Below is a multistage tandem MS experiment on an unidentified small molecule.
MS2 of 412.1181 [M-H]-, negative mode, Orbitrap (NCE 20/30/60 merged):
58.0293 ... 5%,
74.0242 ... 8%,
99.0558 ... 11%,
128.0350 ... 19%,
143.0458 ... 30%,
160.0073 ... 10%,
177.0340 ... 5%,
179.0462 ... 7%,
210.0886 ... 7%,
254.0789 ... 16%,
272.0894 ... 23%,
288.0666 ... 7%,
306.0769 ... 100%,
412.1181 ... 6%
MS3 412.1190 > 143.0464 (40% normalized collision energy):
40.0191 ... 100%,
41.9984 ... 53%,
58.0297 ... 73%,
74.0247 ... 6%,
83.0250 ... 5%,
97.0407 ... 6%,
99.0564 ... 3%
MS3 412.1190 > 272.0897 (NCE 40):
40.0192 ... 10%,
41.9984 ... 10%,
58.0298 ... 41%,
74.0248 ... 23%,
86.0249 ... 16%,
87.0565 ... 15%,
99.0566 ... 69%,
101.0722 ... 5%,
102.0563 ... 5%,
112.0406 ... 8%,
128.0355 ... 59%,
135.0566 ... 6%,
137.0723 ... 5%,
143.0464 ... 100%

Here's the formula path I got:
C17H22N3O7S- -(C12H15NO4S)-> C5H7N2O3-
C17H22N3O7S- -(C7H8OS)-> C10H14N3O6-
{"formula": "C17H23N3O7S", "class": "Organic acids and derivatives > Carboxylic acids and derivatives", "smiles": "NC(CCC(=O)NC(CSCc1ccc(O)cc1)C(=O)NCC(=O)O)C(=O)O", "name": "S-(4-Hydroxybenzyl)glutathione"}
